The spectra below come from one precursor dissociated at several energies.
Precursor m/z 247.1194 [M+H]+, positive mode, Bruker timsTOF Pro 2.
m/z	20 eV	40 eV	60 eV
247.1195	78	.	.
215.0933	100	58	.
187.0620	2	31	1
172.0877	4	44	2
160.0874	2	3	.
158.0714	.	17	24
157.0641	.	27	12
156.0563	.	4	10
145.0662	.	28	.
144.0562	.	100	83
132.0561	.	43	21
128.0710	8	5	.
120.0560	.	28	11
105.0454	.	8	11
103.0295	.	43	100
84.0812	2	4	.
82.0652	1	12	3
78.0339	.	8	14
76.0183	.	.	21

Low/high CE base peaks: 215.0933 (C11H11N4O+) / 103.0295 (C6H3N2+).
1. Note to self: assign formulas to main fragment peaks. 215.0933 C11H11N4O+; 187.0620 C9H7N4O+; 172.0877 C10H10N3+; 158.0714 C9H8N3+; 144.0562 C8H6N3+; 132.0561 C7H6N3+; 120.0560 C6H6N3+; 105.0454 C6H5N2+
2. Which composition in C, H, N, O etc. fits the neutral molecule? C12H14N4O2
3. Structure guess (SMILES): COC(=O)N1CCC(Nc2ncccc2C#N)C1
